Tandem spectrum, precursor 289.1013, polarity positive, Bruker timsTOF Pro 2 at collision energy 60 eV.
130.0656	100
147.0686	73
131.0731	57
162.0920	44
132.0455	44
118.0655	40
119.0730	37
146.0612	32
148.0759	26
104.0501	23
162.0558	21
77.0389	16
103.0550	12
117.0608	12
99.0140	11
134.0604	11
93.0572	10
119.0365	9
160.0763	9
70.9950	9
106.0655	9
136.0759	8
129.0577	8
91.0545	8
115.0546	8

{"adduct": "[M+H]+", "candidate_formulas": "C7H18ClFN6OS (+1.7 ppm), C15H16N2O2S (+2.7 ppm), C12H15ClF2N4 (-4.5 ppm), C17H14F2O2 (-7.5 ppm), C9H16ClF3N4O (-8.5 ppm); 43 CHNOPSFCl formulas within 10 ppm", "formula": "C15H16N2O2S", "fragments": "162.0920 C10H12NO+, 147.0686 C9H9NO+, 132.0455 C8H6NO+, 131.0731 C9H9N+, 130.0656 C9H8N+", "diagnostic_ions": "77.0389 = phenyl", "smiles": "c1cc(OC)cc2c1N(C(=O)c1scnc1C)CCC2", "name": "6-methoxy-1-(4-methyl-1,3-thiazole-5-carbonyl)-1,2,3,4-tetrahydroquinoline"}
